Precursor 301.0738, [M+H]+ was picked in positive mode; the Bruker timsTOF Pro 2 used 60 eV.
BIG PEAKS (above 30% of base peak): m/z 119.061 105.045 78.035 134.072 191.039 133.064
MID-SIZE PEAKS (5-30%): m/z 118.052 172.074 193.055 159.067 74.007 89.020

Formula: C12H11F3N4S
Smiles: Cn1c(SCCC(F)=C(F)F)nnc1-c1cccnc1
Name: 3-{4-methyl-5-[(3,4,4-trifluorobut-3-en-1-yl)sulfanyl]-4H-1,2,4-triazol-3-yl}pyridine
